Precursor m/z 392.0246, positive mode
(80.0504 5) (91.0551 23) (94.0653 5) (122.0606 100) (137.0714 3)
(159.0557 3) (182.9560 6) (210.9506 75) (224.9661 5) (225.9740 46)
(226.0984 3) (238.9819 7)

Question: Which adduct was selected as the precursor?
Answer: [M+H]+
Question: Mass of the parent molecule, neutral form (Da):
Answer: 391.0168
Question: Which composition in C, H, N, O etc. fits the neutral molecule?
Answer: C16H14BrN3O4
Question: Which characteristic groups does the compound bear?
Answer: methoxy; benzene ring; aryl bromide
Question: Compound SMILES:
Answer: Brc1cc(-c2noc(=O)n2Cc2cc(C3CC3)no2)ccc1OC
Question: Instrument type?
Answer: Bruker timsTOF Pro 2
Question: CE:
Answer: 40 eV
Question: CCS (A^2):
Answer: 189.3
